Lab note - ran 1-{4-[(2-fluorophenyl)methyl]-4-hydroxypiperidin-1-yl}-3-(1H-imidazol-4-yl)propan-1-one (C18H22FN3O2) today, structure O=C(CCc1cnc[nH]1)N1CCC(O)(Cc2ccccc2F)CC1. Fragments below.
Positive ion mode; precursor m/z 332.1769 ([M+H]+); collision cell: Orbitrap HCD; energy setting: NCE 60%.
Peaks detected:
over 30%:
81.045 [C4H5N2+] 95.060 [C5H7N2+] 123.056 [C6H7N2O+]
5 to 30%:
150.072 [C9H9FN+] 192.119 [C12H15FN+]
up to 5%:
56.049 [C3H6N+] 68.050 [C4H6N+] 70.065 [C4H8N+] 82.065 [C5H8N+] 83.073 [C5H9N+] 109.045 [C7H6F+] 135.061 [C9H8F+] 148.056 163.092 [C11H12F+]
